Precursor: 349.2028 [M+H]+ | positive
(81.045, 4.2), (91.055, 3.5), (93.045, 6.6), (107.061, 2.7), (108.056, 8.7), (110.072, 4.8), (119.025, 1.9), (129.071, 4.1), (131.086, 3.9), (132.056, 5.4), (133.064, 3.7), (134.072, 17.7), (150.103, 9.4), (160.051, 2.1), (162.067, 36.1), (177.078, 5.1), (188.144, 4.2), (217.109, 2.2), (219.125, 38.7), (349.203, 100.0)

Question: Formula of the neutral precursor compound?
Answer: C21H24N4O
Question: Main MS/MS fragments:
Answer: 219.125 C11H15N4O+; 162.067 C8H8N3O+; 134.072 C7H8N3+
Question: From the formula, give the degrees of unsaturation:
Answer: 12
Question: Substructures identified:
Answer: amide, benzene ring, pyridine
Question: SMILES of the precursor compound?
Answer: CCCN(C(=O)c1ccc2nnc(C)n2c1)C1CCc2ccccc2C1
Question: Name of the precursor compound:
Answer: 3-methyl-N-propyl-N-(1,2,3,4-tetrahydronaphthalen-2-yl)-[1,2,4]triazolo[4,3-a]pyridine-6-carboxamide
Question: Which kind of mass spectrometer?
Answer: Bruker timsTOF Pro 2
Question: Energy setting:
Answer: 20/40/60 eV combined
Question: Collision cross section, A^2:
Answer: 190.0
